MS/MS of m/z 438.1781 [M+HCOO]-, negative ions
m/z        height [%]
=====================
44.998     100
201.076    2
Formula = C21H23N5O3
Groups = amide; benzene ring; pyridine
Smiles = CC(Oc1ccccc1)C(=O)NCCn1nc(-c2cccnc2)n(C2CC2)c1=O
Instrument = Orbitrap ID-X
Collision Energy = NCE 20%
